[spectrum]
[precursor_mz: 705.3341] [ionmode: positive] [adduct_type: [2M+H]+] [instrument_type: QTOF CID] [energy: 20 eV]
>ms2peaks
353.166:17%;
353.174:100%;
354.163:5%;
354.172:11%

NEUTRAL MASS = 352.1648
FORMULA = C18H20N6O2
